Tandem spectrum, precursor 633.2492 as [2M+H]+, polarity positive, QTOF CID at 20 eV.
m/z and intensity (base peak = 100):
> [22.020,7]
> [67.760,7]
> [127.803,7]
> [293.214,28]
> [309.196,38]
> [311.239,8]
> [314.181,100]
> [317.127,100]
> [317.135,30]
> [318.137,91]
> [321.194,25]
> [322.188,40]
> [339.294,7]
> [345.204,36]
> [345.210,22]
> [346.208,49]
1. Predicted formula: C12H20N4O4S
2. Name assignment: 1,3-dimethyl-5-({2-[(methylamino)methyl]pyrrolidin-1-yl}sulfonyl)-1,2,3,4-tetrahydropyrimidine-2,4-dione
3. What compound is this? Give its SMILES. CNCC1CCCN1S(=O)(=O)c1cn(C)c(=O)n(C)c1=O
